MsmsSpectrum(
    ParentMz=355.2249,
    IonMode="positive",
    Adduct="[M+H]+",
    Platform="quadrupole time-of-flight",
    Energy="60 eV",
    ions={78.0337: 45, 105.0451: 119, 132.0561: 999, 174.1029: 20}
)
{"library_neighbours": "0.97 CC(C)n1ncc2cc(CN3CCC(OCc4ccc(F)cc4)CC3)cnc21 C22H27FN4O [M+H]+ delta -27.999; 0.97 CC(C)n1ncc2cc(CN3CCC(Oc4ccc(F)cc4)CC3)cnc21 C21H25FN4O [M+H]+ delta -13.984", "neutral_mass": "354.2168", "candidate_formulas": "C21H29F3O (+1.6 ppm), C19H26N6O (+2.3 ppm), C24H28F2 (+4.8 ppm), C21H35ClS (+8.0 ppm); 34 CHNOPSFCl formulas within 10 ppm", "formula": "C19H26N6O", "fragments": "132.0561 C7H6N3+; 105.0451 C6H5N2+; 78.0337 C5H4N+", "smiles": "CC(C)n1ncc2cc(CNC3CCCOC3c3nccn3C)cnc21"}
